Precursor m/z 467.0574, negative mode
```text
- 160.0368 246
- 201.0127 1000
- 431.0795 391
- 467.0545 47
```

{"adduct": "[M+Cl]-", "neutral_mass": "432.0879", "formula": "C17H16F4N4O3S", "fragments": "431.0795 C17H15F4N4O3S-", "smiles": "CN1c2ccc(F)cc2N(CCNC(=O)Nc2ccccc2C(F)(F)F)S1(=O)=O", "instrument": "Orbitrap ID-X", "collision_energy": "NCE 15%"}
